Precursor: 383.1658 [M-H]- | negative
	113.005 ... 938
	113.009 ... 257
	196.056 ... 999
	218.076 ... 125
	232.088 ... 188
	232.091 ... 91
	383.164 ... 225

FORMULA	C19H24N6OS
FRAGMENTS	232.091 C12H14N3S-, 218.076 C11H12N3S-, 196.056 C8H10N3OS-
SMILES	Cc1ccc(C)c(-n2c(C)nnc2SCC(=O)NCCCn2cccn2)c1
NAME	2-{[4-(2,5-dimethylphenyl)-5-methyl-4H-1,2,4-triazol-3-yl]sulfanyl}-N-[3-(1H-pyrazol-1-yl)propyl]acetamide
INSTRUMENT	Bruker timsTOF Pro 2
COLLISION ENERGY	20 eV
CCS	190.4
